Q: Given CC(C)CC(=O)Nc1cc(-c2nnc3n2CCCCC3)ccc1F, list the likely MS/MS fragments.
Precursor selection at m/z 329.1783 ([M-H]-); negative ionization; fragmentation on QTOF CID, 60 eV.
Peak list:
<masses>132.0325 143.0262 156.0301 156.0438 183.0564 183.0615 190.0687 196.0599 199.0876 212.0710 223.0635 240.1139 254.1196 266.1166 293.1431</masses>
<heights>12 27 16 18 34 13 14 13 100 52 15 13 12 14 14</heights>
CCS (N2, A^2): 195.2
